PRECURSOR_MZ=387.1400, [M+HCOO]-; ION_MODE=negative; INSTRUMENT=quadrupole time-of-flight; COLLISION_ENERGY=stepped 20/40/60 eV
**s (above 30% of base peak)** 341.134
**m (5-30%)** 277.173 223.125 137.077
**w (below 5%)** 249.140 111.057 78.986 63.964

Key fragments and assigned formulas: 341.134 C16H22FN2O3S-; 277.173 C16H22FN2O-; 223.125 C12H16FN2O-; 137.077 C9H10F-; 78.986 CH3O2S-. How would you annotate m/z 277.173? C16H22FN2O-. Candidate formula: C16H23FN2O3S. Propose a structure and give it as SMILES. CCC(C(=O)NCCN1CCS(=O)(=O)CC1)c1ccc(F)cc1.
